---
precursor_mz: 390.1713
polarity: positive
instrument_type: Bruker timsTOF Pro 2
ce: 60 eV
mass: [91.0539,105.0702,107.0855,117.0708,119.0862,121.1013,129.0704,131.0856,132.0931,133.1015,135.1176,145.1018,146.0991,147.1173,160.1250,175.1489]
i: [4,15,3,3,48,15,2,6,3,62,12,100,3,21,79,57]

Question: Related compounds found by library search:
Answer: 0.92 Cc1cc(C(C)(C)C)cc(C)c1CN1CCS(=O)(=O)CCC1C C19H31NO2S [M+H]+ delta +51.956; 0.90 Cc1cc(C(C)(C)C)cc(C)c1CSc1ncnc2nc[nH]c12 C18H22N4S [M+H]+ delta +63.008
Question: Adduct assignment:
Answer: [M+Na]+
Question: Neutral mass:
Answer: 367.1817
Question: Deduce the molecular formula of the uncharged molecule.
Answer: C19H29NO4S
Question: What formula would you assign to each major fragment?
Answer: 175.1489 C13H19+, 160.1250 C12H16+, 147.1173 C11H15+, 145.1018 C11H13+, 133.1015 C10H13+, 121.1013 C9H13+, 119.0862 C9H11+, 105.0702 C8H9+
Question: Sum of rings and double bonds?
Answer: 6
Question: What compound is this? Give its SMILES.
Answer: Cc1cc(C(C)(C)C)cc(C)c1COC(=O)CN1CCS(=O)(=O)CC1
Question: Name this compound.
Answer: (4-tert-butyl-2,6-dimethylphenyl)methyl 2-(1,1-dioxo-1lambda6-thiomorpholin-4-yl)acetate
